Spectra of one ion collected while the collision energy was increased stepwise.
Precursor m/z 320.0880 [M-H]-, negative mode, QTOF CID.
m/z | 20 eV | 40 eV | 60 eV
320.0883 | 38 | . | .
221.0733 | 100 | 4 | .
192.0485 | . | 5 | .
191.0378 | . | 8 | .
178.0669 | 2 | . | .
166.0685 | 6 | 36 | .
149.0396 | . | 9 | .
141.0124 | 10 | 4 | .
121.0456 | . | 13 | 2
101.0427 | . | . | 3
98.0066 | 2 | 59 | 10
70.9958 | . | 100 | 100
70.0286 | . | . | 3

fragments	221.0733 C11H10FN2O2-, 166.0685 C9H9FNO-, 121.0456 C8H6F-, 98.0066 C4H4NS-
formula	C15H16FN3O2S
smiles	Cc1ncsc1C(=O)NCC(Cc1ccc(F)cc1)C(N)=O
